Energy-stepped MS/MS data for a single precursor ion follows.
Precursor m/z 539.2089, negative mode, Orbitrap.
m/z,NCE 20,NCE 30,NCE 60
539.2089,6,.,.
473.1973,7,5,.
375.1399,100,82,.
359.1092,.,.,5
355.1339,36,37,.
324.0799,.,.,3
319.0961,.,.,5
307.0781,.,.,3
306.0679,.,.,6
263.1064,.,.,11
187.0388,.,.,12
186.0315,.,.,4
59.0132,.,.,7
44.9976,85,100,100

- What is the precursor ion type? [M+HCOO]-
- Peak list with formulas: 44.9976 CHO2-
- Molecular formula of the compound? C26H32F2O7
- Which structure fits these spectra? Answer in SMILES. CC(=O)OCC(=O)C12OC(C)(C)OC1CC1C3CC(F)C4=CC(=O)C=CC4(C)C3(F)C(O)CC12C
- Molecule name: fluocinonide
